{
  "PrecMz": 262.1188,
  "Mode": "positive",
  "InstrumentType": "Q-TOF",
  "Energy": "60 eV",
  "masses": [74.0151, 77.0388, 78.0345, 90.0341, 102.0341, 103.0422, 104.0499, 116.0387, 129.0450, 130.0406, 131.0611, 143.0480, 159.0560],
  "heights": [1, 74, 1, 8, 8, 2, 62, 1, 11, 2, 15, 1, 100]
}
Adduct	[M+H]+
Neutral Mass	261.1113
Precursor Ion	C13H16N3O3+
Formula	C13H15N3O3
Groups	carboxylic acid; amide; benzene ring; pyrazole
Smiles	C(C)(CC(=O)O)NC(=O)c1nn(C)c2ccccc12
Name	3-[(1-methyl-1H-indazol-3-yl)formamido]butanoic acid
